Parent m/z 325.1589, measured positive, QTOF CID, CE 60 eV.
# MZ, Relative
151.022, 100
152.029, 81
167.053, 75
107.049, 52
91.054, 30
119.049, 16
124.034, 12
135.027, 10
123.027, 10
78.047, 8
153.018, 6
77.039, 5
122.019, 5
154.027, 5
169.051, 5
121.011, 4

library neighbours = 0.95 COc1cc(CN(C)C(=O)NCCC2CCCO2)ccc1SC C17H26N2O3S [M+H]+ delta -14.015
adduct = [M+H]+
formula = C16H24N2O3S
diagnostic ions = 91.054 = benzyl/tropylium; 77.039 = phenyl
name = 1-{[3-methoxy-4-(methylsulfanyl)phenyl]methyl}-1-methyl-3-[(oxolan-2-yl)methyl]urea
smiles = COc1cc(CN(C)C(=O)NCC2CCCO2)ccc1SC
